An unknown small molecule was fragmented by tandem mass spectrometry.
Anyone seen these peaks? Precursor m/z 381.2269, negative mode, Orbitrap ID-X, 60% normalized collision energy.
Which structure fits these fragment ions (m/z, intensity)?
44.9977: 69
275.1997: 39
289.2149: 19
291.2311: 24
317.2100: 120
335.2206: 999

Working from [M+HCOO]-: M = 381.2269 - 44.9982 = 336.2287 Da.
Tolerance 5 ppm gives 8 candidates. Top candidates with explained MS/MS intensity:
C21H33FS 0.0 ppm, 12%
C15H33ClN4O2 -1.5 ppm, 21%
C18H34F2OS -3.4 ppm, 94%
C20H32O4 -4.1 ppm, 100%
Result: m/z 275.1997 explained (C18H27O2-, C20H32O4); not explained (C18H34F2OS).
We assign C20H32O4, which fits the MS/MS peaks best (-4.1 ppm; RDBE = 5).
Reading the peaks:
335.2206 C20H31O4-, loss of formic acid from the adduct (CH2O2)
317.2100 C20H29O3-, loss of CH4O3
275.1997 C18H27O2-, loss of C3H6O4
44.9977 CHO2-, loss of C20H32O4
Portions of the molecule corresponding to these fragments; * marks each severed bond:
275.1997 *C(C)CCC1C(=C)CCC2C(C)(C(=O)O)CCCC12C
On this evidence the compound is Dihydroagathic acid (C20H32O4), SMILES C=C1CCC2C(C)(C(=O)O)CCCC2(C)C1CCC(C)CC(=O)O.
Superclass/class: Prenol lipids / Diterpenoids
